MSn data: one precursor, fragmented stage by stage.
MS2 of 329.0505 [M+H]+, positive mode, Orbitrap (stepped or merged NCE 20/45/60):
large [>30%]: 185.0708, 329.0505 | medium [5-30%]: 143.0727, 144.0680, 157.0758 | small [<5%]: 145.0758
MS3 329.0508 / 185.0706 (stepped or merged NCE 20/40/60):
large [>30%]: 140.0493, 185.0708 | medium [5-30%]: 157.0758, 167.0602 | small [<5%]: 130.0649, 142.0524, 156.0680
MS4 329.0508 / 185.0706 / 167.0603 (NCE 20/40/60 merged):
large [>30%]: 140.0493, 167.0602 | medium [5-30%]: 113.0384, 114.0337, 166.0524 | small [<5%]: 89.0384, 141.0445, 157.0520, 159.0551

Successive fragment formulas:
C17H14ClN2OS+, minus C6H5ClS gives C11H9N2O+, minus H2O gives C11H7N2+
1. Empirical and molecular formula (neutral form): C17H13ClN2OS
2. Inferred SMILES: O=C(CSc1ccc(Cl)cc1)Nc1cccc2ncccc12
